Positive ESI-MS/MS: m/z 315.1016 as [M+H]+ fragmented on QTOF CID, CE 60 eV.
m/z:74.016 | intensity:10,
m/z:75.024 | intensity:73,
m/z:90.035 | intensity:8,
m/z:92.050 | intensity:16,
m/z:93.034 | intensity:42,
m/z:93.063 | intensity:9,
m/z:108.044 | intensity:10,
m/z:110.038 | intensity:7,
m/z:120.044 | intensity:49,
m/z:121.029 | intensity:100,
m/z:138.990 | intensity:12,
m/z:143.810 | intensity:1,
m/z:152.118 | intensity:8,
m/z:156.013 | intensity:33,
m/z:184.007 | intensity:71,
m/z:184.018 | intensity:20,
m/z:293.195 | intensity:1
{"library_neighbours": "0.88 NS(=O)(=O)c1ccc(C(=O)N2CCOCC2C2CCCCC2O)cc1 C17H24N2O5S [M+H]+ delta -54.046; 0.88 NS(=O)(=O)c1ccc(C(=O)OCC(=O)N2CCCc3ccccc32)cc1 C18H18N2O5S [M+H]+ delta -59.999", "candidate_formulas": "C13H18N2O5S (+2.2 ppm), C16H15ClN4O (+2.8 ppm), C12H21Cl2FN2O2 (-6.6 ppm), C19H13F3O (+7.9 ppm); 62 CHNOPSFCl formulas within 10 ppm", "formula": "C13H18N2O5S", "smiles": "CCOC(=O)C(C)CNC(=O)c1ccc(S(N)(=O)=O)cc1"}
